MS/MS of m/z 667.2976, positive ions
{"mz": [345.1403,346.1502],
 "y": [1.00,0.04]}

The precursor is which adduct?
[2M+Na]+
Formula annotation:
C16H22N2O5
Index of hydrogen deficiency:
7
MS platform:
Bruker timsTOF Pro 2
CE:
20/40/60 eV combined
CCS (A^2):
254.2
